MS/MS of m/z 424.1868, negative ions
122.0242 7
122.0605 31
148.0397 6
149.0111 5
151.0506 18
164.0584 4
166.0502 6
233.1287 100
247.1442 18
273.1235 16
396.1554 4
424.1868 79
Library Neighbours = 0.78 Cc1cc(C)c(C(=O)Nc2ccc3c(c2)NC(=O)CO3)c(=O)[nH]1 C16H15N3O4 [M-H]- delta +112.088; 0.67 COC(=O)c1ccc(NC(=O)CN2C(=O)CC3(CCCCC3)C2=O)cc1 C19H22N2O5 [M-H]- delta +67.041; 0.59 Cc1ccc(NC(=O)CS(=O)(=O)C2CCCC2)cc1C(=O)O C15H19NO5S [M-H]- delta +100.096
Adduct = [M-H]-
Formula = C23H27N3O5
Fragments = 273.1235 C15H17N2O3-, 247.1442 C14H19N2O2-, 233.1287 C13H17N2O2-, 151.0506 C7H7N2O2-, 122.0605 C7H8NO-
Groups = amide; benzene ring; pyrimidine
Smiles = O=C(Cn1c2c(c(=O)n(C3CCCCC3)c1=O)CCC2)Nc1ccc2c(c1)OCCO2
Instrument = Orbitrap ID-X
Collision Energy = merged NCE 20/45/60
